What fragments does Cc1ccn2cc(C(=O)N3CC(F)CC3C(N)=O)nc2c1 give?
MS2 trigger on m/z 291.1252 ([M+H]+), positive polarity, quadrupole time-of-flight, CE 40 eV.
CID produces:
m/z	relative abundance
104.050	5
131.061	20
159.056	100
177.067	4
